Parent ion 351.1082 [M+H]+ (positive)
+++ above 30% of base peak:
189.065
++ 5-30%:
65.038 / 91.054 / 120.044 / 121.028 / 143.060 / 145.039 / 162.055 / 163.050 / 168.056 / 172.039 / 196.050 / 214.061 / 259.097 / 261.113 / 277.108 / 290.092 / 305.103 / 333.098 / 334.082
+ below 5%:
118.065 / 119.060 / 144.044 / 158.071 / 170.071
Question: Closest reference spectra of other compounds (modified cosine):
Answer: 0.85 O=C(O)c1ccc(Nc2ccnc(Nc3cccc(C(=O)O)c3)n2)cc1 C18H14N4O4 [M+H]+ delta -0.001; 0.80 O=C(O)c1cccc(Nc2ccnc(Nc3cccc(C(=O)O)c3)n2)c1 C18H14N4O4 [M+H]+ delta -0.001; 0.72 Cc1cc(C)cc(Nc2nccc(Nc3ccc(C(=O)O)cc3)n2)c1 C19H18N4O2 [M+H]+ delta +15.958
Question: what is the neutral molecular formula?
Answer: C18H14N4O4
Question: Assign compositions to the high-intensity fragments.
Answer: 333.098 C18H13N4O3+; 305.103 C17H13N4O2+; 259.097 C16H11N4+
Question: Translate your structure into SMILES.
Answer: O=C(O)c1ccc(Nc2nccc(Nc3cccc(C(=O)O)c3)n2)cc1
Question: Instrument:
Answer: Orbitrap ID-X
Question: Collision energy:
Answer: 60% (normalized)
